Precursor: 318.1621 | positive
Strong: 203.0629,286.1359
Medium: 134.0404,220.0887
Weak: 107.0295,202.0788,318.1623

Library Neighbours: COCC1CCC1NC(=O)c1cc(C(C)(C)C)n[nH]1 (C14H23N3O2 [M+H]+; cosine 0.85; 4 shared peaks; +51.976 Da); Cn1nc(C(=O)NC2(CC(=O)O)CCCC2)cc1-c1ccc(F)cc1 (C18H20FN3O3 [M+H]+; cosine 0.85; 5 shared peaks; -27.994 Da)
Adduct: [M+H]+
Formula: C17H20FN3O2
Precursor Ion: C17H21FN3O2+
Fragments: 286.1359 C16H17FN3O+; 220.0887 C11H11FN3O+; 203.0629 C11H8FN2O+
Groups: amide; methoxy; benzene ring; pyrazole; aryl fluoride
Smiles: COC1CCCC1NC(=O)c1cc(-c2ccc(F)cc2)n(C)n1
Instrument: Bruker timsTOF Pro 2
Collision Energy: 20/40/60 eV combined
Ccs: 177.7
